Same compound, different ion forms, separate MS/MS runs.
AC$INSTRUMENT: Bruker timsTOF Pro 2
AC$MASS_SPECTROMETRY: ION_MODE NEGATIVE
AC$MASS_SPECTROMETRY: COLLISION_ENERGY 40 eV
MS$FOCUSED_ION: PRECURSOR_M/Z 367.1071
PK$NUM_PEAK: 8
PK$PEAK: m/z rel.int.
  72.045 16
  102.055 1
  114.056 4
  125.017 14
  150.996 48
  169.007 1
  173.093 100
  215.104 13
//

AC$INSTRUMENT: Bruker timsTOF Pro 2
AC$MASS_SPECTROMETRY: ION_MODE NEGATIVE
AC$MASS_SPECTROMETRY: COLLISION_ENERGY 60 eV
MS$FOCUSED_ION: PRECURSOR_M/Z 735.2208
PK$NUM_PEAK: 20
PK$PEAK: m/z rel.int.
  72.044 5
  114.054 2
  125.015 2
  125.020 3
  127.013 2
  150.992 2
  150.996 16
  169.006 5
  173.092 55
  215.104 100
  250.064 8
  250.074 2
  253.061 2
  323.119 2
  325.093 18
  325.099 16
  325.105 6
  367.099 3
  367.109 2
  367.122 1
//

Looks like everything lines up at 368.1144 from 367.1071 as [M-H]-; 368.1140 from 735.2208 as [2M-H]- neutral.
Formula	C17H21ClN2O5
Fragments	from the [M-H]- precursor, 215.104 C9H15N2O4-, 173.093 C7H13N2O3-, 150.996 C8H4ClO-, 125.017 C7H6Cl-, 72.045 C3H6NO-
Smiles	CC(=O)N(CC(=O)O)CC1CN(C(=O)Cc2cccc(Cl)c2)CCO1
Name	2-[N-({4-[2-(3-chlorophenyl)acetyl]morpholin-2-yl}methyl)acetamido]acetic acid
